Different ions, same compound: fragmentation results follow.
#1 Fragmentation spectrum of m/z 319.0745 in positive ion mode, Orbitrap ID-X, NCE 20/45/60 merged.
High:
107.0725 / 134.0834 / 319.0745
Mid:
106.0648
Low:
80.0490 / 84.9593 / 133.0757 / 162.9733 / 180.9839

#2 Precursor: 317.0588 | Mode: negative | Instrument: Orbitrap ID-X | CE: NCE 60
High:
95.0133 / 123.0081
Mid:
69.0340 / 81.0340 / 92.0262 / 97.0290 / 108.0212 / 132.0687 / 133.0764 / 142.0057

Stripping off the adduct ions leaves 318.0672 from 319.0745 as [M+H]+; 318.0661 from 317.0588 as [M-H]-.
formula	C15H14N2O4S
fragments	from the [M+H]+ precursor, 134.0834 C8H10N2+; 133.0757 C8H9N2+; 107.0725 C7H9N+; 106.0648 C7H8N+
smiles	O=S(=O)(Nc1cnc2c(c1)CCC2)c1cccc2c1OCO2
